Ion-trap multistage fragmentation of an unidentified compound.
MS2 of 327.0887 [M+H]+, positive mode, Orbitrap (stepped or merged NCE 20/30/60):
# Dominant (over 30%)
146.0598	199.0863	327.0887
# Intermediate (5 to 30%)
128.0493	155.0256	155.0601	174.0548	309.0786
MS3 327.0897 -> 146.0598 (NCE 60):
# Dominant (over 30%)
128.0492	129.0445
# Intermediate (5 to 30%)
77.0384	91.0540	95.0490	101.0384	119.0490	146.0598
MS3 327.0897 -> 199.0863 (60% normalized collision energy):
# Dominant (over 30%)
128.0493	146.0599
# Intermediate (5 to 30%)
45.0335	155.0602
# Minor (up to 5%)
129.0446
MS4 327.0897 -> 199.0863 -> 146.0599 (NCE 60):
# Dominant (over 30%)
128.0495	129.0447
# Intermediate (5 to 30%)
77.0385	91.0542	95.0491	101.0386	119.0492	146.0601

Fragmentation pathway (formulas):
C18H16ClN2O2+ -(C9H8ClNO)-> C9H8NO+
C18H16ClN2O2+ -(C6H5ClO)-> C12H11N2O+ -(C3H3N)-> C9H8NO+
FORMULA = C18H15ClN2O2
SMILES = O=C(NCCOc1ccc(Cl)cc1)c1ccc2ccccc2n1
NAME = N-[2-(4-chlorophenoxy)ethyl]-2-quinolinecarboxamide
